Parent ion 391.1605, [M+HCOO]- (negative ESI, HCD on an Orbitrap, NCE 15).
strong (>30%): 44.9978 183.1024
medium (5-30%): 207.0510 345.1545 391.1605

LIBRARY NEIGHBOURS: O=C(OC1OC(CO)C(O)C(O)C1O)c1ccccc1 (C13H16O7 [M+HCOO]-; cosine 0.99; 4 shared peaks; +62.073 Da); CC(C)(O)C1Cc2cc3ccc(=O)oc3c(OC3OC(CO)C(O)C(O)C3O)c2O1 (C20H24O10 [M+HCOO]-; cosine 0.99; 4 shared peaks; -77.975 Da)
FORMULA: C16H26O8
PRECURSOR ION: C17H27O10-
FRAGMENTS: 345.1545 C16H25O8-, 207.0510 C7H11O7-, 183.1024 C10H15O3-, 44.9978 CHO2-
CLASS: Lipids and lipid-like molecules > Prenol lipids > Terpene glycosides
NP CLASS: Terpenoids / Monoterpenoids
GROUPS: ester, alcohol, glycoside
SMILES: CC(=CCO)CCC=C(C)C(=O)OC1OC(CO)C(O)C(O)C1O
NAME: [(2S,3R,4S,5S,6R)-3,4,5-trihydroxy-6-(hydroxymethyl)oxan-2-yl] (2E,6E)-8-hydroxy-2,6-dimethylocta-2,6-dienoate
REPORTED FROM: Radermachera sinica, Penstemon virens
